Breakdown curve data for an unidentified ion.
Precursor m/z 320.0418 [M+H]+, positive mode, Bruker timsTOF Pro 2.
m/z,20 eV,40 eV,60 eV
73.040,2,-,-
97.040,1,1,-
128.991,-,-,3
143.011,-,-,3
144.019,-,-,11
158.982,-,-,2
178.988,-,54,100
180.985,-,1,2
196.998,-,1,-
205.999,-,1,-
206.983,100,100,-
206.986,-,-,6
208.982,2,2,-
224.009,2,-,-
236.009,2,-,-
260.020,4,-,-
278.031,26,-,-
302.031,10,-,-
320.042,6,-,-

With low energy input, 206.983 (C8H3ClF3O+) is the prominent product ion; with high energy input, 178.988 (C7H3ClF3+) is.
Q: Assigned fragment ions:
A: 278.031 C10H8ClF3N3O+; 206.983 C8H3ClF3O+; 178.988 C7H3ClF3+
Q: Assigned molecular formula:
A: C12H9ClF3N3O2
Q: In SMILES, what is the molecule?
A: Cc1nc(CNC(=O)c2cc(Cl)cc(C(F)(F)F)c2)no1
